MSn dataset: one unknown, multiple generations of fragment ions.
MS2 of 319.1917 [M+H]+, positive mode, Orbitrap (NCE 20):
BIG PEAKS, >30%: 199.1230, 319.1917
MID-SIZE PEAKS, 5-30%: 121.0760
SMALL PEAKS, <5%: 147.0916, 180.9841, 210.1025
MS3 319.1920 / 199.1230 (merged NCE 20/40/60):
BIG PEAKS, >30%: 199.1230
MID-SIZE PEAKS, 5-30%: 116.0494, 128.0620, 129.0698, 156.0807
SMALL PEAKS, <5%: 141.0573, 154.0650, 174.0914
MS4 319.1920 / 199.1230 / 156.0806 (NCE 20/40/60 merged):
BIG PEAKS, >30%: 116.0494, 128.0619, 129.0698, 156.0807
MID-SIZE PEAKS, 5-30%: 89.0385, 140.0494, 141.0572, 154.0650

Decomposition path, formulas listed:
C20H23N4+, minus C7H8N2 gives C13H15N2+, minus C2H5N gives C11H10N+
Elemental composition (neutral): C20H22N4. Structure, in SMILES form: Cc1ccc2cc(C)c(N3CCN(c4ccccn4)CC3)nc2c1.
